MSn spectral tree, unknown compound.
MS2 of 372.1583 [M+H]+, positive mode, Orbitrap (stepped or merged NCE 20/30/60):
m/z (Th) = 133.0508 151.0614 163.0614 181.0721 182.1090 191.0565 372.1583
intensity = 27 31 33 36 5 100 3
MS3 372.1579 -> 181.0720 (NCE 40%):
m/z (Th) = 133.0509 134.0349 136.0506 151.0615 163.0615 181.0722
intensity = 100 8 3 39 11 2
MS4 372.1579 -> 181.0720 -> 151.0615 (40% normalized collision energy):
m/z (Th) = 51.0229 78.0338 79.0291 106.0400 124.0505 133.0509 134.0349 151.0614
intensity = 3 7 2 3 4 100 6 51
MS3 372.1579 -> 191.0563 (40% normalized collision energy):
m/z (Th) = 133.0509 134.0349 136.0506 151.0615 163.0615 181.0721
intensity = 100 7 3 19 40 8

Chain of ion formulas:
C17H19FN7O2+ -(C9H12FN3)-> C8H7N4O2+
FORMULA	C17H18FN7O2
SMILES	c1nn(C)c2ncn(CC(=O)N3CCN(c4cncc(F)c4)CC3)c(=O)c12
